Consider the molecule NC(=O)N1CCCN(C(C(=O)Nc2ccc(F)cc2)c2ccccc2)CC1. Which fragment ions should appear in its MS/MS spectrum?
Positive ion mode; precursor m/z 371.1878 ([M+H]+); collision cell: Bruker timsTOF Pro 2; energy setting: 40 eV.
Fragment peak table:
s (>30%): 150.036 [C8H5FNO+], 189.139, 200.088 [C13H11FN+] | m (5-30%): 91.055, 101.108 [C5H13N2+], 122.041 [C7H5FN+], 228.082 [C14H11FNO+], 328.182 [C19H23FN3O+]
